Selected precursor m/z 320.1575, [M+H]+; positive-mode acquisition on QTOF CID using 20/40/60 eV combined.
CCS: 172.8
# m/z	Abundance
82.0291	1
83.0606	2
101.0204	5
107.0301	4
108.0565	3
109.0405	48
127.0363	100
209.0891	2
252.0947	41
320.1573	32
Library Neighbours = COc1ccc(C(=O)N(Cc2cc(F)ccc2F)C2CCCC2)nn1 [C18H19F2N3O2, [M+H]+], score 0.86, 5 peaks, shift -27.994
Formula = C17H19F2N3O
Smiles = Cn1cc(C(=O)N(Cc2cc(F)ccc2F)C2CCCC2)cn1
